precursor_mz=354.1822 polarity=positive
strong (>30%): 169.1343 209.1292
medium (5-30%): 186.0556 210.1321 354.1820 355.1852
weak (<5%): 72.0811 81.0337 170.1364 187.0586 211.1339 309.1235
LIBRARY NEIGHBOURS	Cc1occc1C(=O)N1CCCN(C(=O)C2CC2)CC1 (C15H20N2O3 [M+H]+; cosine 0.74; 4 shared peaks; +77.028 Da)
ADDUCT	[M+H]+
CANDIDATE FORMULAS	C20H23N3O3 (+2.8 ppm), C15H21F2N7O (-7.5 ppm), C17H25ClFN5 (-9.4 ppm); 45 CHNOPSFCl formulas within 10 ppm
FORMULA	C20H23N3O3
FRAGMENTS	209.1292 C11H17N2O2+, 186.0556 C11H8NO2+, 169.1343 C9H17N2O+
RDBE	11
GROUPS	amide, tertiary amine, benzene ring, pyridine, furan
SMILES	CN(C)CCN(Cc1ccco1)C(=O)Cn1ccc(=O)c2ccccc21
INSTRUMENT	Bruker timsTOF Pro 2
COLLISION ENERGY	20 eV
CCS	182.5
